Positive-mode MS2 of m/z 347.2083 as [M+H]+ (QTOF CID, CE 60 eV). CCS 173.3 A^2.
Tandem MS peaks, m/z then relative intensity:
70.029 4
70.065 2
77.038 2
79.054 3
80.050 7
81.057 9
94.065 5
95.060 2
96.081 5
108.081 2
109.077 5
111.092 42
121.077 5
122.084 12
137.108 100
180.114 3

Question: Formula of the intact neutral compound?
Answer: C18H26N4O3
Question: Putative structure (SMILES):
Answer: COc1cccc(OCCNC(=O)NC(C)c2c(C)nn(C)c2C)c1
Question: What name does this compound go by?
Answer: 1-[2-(3-methoxyphenoxy)ethyl]-3-[1-(1,3,5-trimethyl-1H-pyrazol-4-yl)ethyl]urea
